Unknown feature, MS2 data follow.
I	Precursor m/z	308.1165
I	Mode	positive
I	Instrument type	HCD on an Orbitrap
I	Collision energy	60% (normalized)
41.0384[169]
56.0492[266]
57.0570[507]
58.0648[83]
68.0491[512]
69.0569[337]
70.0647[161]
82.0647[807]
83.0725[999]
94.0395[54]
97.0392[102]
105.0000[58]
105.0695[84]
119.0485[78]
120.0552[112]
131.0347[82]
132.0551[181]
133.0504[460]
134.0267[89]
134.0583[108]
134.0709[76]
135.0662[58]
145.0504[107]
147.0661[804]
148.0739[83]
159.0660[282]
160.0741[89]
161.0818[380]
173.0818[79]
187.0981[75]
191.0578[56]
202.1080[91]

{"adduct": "[M+H]+", "neutral_mass": "307.1103", "precursor_ion": "C13H18N5O2S+", "fragments": "161.0818 C8H9N4+, 147.0661 C7H7N4+, 133.0504 C6H5N4+, 83.0725 C5H9N+, 82.0647 C5H8N+, 69.0569 C4H7N+, 68.0491 C4H6N+, 57.0570 C3H7N+", "formula": "C13H17N5O2S", "rdbe": "8", "groups": "aniline nitrogen, nitrile, sulfonamide", "smiles": "N#Cc1nccnc1N1CCCN(S(=O)(=O)C2CC2)CC1", "name": "3-[4-(cyclopropanesulfonyl)-1,4-diazepan-1-yl]pyrazine-2-carbonitrile"}
